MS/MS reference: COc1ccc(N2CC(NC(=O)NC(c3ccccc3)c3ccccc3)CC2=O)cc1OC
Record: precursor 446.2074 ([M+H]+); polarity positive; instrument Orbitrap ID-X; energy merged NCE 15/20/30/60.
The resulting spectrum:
#mz, RelativeIntensity, Ion
152.0618, 92, 
165.0700, 116, C13H9+
167.0855, 999, C13H11+
192.1017, 80, C11H14NO2+
220.0970, 607, C12H14NO3+
237.1232, 53, C12H17N2O3+
263.0693, 52, 
446.2073, 51, C26H28N3O4+
